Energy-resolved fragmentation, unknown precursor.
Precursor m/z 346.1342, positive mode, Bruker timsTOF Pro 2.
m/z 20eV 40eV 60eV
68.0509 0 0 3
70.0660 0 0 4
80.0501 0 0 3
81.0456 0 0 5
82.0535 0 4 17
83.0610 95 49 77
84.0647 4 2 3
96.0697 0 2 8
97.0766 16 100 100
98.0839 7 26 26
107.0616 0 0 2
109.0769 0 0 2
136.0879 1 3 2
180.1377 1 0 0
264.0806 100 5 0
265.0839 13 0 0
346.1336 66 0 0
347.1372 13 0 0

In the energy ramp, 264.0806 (C12H14N3O2S+) starts as the base peak and 97.0766 (C5H9N2+) ends as it.
Identify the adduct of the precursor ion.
[M+H]+
Suggest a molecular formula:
C16H19N5O2S
Output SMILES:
CN1CCN(S(=O)(=O)c2cccc(C#N)c2)CC1c1nccn1C
